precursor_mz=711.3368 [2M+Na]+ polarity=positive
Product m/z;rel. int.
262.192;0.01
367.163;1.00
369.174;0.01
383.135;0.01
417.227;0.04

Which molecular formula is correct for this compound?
C19H24N2O4
Key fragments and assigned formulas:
367.163 C19H24N2NaO4+
MS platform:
Bruker timsTOF Pro 2
Energy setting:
40 eV
CCS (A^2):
272.3
